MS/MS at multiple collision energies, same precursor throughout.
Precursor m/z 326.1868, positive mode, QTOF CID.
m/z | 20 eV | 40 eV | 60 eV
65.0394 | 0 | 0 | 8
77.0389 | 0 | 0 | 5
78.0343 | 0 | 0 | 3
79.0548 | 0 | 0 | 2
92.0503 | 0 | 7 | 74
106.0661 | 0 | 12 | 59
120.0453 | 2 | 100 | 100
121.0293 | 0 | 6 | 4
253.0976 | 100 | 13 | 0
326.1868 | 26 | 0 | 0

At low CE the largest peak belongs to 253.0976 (C15H13N2O2+); by high CE, 120.0453 (C7H6NO+) is largest.
Adduct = [M+H]+
Fragments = 253.0976 C15H13N2O2+, 120.0453 C7H6NO+, 106.0661 C7H8N+, 92.0503 C6H6N+
Formula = C19H23N3O2
Smiles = CCN(CC)C(=O)c1ccc(NC(=O)CCc2ccncc2)cc1
